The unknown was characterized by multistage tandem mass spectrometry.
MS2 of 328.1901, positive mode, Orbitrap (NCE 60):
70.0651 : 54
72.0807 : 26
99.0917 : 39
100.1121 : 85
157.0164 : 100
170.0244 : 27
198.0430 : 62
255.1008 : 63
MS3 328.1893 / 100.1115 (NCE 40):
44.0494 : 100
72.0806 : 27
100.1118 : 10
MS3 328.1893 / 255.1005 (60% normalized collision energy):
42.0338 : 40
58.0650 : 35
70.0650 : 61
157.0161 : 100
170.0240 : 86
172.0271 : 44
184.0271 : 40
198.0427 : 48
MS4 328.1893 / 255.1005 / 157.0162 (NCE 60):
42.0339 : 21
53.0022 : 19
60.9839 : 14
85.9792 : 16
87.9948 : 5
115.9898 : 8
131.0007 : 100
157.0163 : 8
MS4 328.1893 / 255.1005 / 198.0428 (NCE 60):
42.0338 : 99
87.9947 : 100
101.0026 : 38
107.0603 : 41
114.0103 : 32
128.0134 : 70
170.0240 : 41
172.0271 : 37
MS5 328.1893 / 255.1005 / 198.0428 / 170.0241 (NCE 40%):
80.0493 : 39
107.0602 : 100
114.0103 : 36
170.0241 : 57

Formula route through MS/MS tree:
C15H27ClN5O+, minus C9H13ClN4O gives C6H14N+
C15H27ClN5O+, minus C4H11N gives C11H16ClN4O+, minus C5H10N2 gives C6H6ClN2O+
C15H27ClN5O+, minus C4H11N gives C11H16ClN4O+, minus C3H7N gives C8H9ClN3O+, minus CH2N gives C7H7ClN2O+
ADDUCT	[M+H]+
FORMULA	C15H26ClN5O
SMILES	CCN(CC)CCn1ncc(N2CCN(C)CC2)c(Cl)c1=O
